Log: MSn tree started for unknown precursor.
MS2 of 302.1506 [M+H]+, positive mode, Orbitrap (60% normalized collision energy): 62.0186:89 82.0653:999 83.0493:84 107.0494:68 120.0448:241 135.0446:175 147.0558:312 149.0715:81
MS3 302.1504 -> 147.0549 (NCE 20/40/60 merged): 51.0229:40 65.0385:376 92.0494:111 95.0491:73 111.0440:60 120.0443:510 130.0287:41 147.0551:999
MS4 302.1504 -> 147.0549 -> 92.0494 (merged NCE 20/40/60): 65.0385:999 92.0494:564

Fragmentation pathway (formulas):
C16H20N3O3+ -(C8H13NO2)-> C8H7N2O+ -(C2HNO)-> C6H6N+
Formula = C16H19N3O3
Smiles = c1ccc2c(c1)OCC(c1noc(CC3CCNCC3)n1)O2
